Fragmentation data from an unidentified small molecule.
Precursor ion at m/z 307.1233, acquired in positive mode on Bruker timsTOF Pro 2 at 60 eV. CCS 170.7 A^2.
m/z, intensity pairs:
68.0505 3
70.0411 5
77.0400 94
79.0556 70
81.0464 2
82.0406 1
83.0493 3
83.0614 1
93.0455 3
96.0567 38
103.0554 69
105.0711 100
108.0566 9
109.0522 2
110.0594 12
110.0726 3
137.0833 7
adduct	[M+H]+
neutral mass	306.1150
precursor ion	C14H19N4O2S+
fragments	105.0711 C8H9+; 103.0554 C8H7+; 77.0400 C6H5+
diagnostic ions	77.0400 = phenyl
formula	C14H18N4O2S
rdbe	8
groups	sulfonamide, benzene ring, pyrrolidine
smiles	Cc1ccc(S(=O)(=O)N2CCC(c3nnc[nH]3)C2)c(C)c1
name	3-[1-(2,4-dimethylbenzenesulfonyl)pyrrolidin-3-yl]-4H-1,2,4-triazole
